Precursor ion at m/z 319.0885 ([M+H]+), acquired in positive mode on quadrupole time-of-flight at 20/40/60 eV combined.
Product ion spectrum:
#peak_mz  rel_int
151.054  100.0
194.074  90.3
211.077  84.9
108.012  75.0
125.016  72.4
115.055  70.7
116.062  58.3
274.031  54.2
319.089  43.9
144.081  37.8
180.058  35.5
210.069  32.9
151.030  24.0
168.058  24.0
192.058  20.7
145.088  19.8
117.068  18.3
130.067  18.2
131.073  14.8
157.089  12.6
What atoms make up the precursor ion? C13H20ClN2O3S+. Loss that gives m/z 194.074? C2H7NO3S. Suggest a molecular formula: C13H19ClN2O3S. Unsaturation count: 5. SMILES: CC1C(c2cccc(Cl)c2)OCCN1S(=O)(=O)N(C)C. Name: rac-(2R,3R)-2-(3-chlorophenyl)-N,N,3-trimethylmorpholine-4-sulfonamide.
